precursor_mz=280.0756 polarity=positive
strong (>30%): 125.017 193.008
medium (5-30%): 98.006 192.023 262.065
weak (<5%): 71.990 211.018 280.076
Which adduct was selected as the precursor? [M+H]+
Which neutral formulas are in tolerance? C12H13N3O3S (+2.0 ppm), C15H9F4N (+4.3 ppm), C12H10FN3O4 (+10.0 ppm); 39 CHNOPSFCl formulas within 10 ppm
From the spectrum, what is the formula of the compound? C12H13N3O3S
Loss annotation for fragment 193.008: C4H9NO
Resolved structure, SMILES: C=CC(CO)NC(=O)c1cnc2sc(C)cn2c1=O
Instrument: Bruker timsTOF Pro 2
CE: stepped 20/40/60 eV
Collision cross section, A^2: 159.4
